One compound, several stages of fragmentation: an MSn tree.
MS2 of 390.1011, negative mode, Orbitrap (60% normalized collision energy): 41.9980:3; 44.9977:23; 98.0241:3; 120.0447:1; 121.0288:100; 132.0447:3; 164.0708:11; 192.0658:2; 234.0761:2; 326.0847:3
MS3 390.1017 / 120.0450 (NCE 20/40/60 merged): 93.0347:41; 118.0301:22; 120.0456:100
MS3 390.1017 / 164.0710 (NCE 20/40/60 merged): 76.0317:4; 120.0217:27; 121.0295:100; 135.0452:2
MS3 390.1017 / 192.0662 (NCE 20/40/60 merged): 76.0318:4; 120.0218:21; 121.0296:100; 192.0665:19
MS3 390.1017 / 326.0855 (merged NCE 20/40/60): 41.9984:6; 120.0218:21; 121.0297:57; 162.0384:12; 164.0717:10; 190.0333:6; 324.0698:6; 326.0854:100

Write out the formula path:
C19H20NO6S-, minus C12H14O5S gives C7H6NO-
C19H20NO6S-, minus C10H10O4S gives C9H10NO2-
C19H20NO6S-, minus C9H10O3S gives C10H10NO3-
C19H20NO6S-, minus CH4O3 gives C18H16NO3S-
Adduct	[M+HCOO]-
Formula	C18H19NO4S
Smiles	COC(=O)c1ccc(C(=O)NCC2(O)CCCc3sccc32)cc1
Name	methyl 4-{[(4-hydroxy-4,5,6,7-tetrahydro-1-benzothiophen-4-yl)methyl]carbamoyl}benzoate
